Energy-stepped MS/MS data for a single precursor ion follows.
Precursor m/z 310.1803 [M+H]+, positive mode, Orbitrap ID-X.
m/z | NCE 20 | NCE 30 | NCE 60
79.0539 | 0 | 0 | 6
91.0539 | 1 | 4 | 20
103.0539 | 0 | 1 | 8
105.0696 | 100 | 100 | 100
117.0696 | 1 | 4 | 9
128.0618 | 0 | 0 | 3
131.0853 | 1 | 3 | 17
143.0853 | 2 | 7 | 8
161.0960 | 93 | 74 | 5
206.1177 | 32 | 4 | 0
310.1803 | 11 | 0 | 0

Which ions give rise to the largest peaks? 206.1177 C12H16NO2+, 161.0960 C11H13O+, 131.0853 C10H11+, 105.0696 C8H9+, 91.0539 C7H7+
Which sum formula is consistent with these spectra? C20H23NO2
So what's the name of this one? 4-phenyl-N-(1-phenylethyl)tetrahydro-2H-pyran-4-carboxamide
Predicted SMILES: CC(NC(=O)C1(c2ccccc2)CCOCC1)c1ccccc1
